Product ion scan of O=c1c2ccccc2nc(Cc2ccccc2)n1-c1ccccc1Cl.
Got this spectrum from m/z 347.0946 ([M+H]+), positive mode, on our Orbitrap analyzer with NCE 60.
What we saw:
91.0538 -- 1.00 [C7H7+]
120.0440 -- 0.05
166.0051 -- 0.06
220.0755 -- 0.04 [C15H10NO+]
228.0572 -- 0.10
234.0785 -- 0.04 [C15H10N2O+]
347.0940 -- 0.09 [C21H16ClN2O+]
